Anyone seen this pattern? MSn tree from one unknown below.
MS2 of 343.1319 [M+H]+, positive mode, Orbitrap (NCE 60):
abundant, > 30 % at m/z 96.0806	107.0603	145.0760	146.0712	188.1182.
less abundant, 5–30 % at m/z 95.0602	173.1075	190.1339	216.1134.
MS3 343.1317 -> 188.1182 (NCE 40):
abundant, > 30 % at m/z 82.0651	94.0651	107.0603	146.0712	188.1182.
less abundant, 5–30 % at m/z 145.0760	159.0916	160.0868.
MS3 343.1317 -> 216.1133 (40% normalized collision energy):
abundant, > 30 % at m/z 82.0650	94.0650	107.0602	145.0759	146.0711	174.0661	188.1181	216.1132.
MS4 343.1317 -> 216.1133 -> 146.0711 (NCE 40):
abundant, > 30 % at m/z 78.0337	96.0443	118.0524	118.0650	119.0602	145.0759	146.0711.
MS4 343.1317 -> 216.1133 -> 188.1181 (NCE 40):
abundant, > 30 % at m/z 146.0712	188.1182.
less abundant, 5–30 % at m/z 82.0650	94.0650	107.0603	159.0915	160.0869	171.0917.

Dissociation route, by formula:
C18H20ClN4O+ -(C7H6ClNO)-> C11H14N3+
C18H20ClN4O+ -(C6H6ClN)-> C12H14N3O+ -(CO)-> C11H14N3+
Determine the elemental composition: C18H19ClN4O
Annotation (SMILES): O=C(Nc1ccccc1Cl)N1CCC2CN(c3ccccn3)CC21
